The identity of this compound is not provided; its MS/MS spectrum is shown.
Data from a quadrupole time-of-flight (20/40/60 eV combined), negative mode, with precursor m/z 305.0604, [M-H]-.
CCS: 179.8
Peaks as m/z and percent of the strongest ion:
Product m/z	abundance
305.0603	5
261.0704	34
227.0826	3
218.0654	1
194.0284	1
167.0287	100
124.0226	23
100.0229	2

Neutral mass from [M-H]-: 305.0604 + 1.0073 = 306.0677 Da.
A 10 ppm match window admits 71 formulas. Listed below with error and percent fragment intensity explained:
C14H14N2O4S +0.8 ppm, 99%
C12H16F2N2OS2 +1.5 ppm, 76%
C11H15FN2O5S -2.9 ppm, 77%
C9H15ClN6O2S +3.6 ppm, 77%
C8H15N6O3PS +4.2 ppm, 77%
On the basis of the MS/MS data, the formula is C14H14N2O4S (+0.8 ppm; 9 rings and double bonds).
What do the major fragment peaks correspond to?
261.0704 C13H13N2O2S-, loss of carbon dioxide (CO2)
167.0287 C7H7N2OS-, loss of C7H6O3
124.0226 C6H6NS-, loss of C8H7NO4
Pieces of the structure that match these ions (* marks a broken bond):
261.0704 *c1oc(CNC(=O)c2csc(C3CC3)n2)cc1C
167.0287 *NC(=O)c1csc(C2CC2)n1
124.0226 *c1csc(C2CC2)n1
It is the C14H14N2O4S compound drawn as Cc1cc(CNC(=O)c2csc(C3CC3)n2)oc1C(=O)O.
